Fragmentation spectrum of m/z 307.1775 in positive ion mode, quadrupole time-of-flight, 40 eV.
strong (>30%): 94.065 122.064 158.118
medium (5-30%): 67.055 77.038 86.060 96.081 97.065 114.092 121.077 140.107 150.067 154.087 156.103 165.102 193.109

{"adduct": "[M+H]+", "neutral_mass": "306.1692", "formula": "C15H22N4O3", "smiles": "O=C(C1CCCc2[nH]nnc21)N1CCOCC1C1CCCO1"}
